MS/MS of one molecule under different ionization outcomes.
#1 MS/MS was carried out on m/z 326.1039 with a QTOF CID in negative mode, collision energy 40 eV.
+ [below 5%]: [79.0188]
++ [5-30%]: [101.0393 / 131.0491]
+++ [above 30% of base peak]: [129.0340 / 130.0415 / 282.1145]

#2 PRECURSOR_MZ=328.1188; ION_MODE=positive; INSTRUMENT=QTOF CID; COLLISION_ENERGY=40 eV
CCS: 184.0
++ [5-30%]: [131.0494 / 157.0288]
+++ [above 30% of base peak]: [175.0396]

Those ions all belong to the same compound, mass 327.1112 from 326.1039 as [M-H]-; 327.1115 from 328.1188 as [M+H]+.
- Empirical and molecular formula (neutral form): C18H17NO5
- Key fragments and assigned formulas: from the [M+H]+ precursor, 175.0396 C10H7O3+; 157.0288 C10H5O2+; 131.0494 C9H7O+
- Which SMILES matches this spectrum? O=C(O)c1cc2cc(CN3CCOC(c4ccco4)C3)ccc2o1
